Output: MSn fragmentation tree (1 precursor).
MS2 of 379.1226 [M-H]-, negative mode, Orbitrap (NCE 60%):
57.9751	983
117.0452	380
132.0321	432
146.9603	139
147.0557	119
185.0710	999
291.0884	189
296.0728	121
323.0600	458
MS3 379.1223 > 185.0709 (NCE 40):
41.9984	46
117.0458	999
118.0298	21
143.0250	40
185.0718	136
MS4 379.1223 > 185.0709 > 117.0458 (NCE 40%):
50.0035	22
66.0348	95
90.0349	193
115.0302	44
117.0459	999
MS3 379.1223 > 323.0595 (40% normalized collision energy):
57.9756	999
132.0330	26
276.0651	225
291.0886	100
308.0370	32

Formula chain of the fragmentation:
C20H19N4O2S- -(C4H8)-> C16H11N4O2S-
Chemical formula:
C20H20N4O2S
Output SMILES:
COc1ccc(N(C)c2nnc(-c3ccc(NC(=O)C4CC4)cc3)s2)cc1
